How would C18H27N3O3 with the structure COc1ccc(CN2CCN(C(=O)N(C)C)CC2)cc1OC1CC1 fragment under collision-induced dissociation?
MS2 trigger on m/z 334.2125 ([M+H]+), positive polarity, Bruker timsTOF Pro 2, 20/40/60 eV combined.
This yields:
# Big peaks (>30%)
177.0924 [C11H13O2+]
# Mid-size peaks (5-30%)
91.0549 [C7H7+]; 107.0501 [C7H7O+]; 115.0552 [C9H7+]; 117.0707 [C9H9+]
# Small peaks (<5%)
79.0550 [C6H7+]; 90.0471 [C7H6+]; 108.0574 [C5H6N3+]; 121.0658 [C8H9O+]; 134.0736 [C7H8N3+]; 145.0654 [C10H9O+]; 334.2128 [C18H28N3O3+]
Collision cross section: 184.0
